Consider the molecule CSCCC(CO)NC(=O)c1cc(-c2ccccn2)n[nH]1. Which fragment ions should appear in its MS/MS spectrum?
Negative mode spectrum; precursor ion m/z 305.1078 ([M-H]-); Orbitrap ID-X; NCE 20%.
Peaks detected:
strong (>30%): 305.108
medium (5-30%): 144.056
weak (<5%): 227.094 257.104
